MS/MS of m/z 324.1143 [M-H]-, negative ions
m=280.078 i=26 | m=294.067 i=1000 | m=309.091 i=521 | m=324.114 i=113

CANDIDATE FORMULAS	C21H15N3O (+0.2 ppm), C11H21F2N5S2 (+2.9 ppm), C18H16FN3O2 (-3.3 ppm), C10H18ClF2N7O (-4.2 ppm); 25 CHNOPSFCl formulas within 5 ppm
FORMULA	C18H16FN3O2
PRECURSOR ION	C18H15FN3O2-
FRAGMENTS	309.091 C17H12FN3O2-, 294.067 C16H9FN3O2-
RDBE	12
SMILES	COc1cc2c(cc1OC)-c1[nH]nc(Nc3cccc(F)c3)c1C2
INSTRUMENT	Orbitrap ID-X
COLLISION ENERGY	NCE 30%
